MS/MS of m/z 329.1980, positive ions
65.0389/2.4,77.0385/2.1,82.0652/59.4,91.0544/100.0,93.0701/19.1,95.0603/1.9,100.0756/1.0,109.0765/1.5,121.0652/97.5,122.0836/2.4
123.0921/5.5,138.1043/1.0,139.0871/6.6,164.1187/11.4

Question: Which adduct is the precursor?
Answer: [M+H]+
Question: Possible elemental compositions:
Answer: C15H25FN4O3 (-1.1 ppm), C18H24N4O2 (+2.4 ppm), C17H29ClN2O2 (-3.1 ppm), C13H25ClN8 (+5.0 ppm), C23H24N2 (-9.8 ppm); 30 CHNOPSFCl formulas within 10 ppm
Question: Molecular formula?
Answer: C18H24N4O2
Question: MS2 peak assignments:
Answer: 164.1187 C9H14N3+; 121.0652 C8H9O+; 93.0701 C7H9+; 91.0544 C7H7+; 82.0652 C5H8N+
Question: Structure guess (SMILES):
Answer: c1(C)cnn(C2CN(C(C)C(=O)NCc3ccccc3OC)C2)c1
Question: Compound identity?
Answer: N-[(2-methoxyphenyl)methyl]-2-[3-(4-methyl-1H-pyrazol-1-yl)azetidin-1-yl]propanamide
Question: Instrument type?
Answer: Bruker timsTOF Pro 2
Question: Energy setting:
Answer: 40 eV
Question: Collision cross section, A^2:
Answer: 184.8
